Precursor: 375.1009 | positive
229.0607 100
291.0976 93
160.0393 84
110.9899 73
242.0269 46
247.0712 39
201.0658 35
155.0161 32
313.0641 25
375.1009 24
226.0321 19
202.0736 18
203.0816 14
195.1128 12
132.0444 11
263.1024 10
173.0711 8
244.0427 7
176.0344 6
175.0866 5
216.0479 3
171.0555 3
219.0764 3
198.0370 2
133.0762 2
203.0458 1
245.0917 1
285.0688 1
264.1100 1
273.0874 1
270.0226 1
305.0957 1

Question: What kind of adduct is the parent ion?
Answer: [M+H]+
Question: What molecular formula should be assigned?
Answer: C18H18N2O5S
Question: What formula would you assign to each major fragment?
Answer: 291.0976 C14H15N2O5+, 242.0269 C13H8NO2S+, 229.0607 C12H9N2O3+, 160.0393 C9H6NO2+, 110.9899 C5H3OS+
Question: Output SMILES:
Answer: O=C(C1=C(O)C(=O)N(CCOCCO)C1c1ccccn1)c1cccs1
Question: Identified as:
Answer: 4-hydroxy-1-[2-(2-hydroxyethoxy)ethyl]-2-pyridin-2-yl-3-(thiophene-2-carbonyl)-2H-pyrrol-5-one
Question: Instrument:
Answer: Orbitrap ID-X
Question: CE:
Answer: NCE 30%
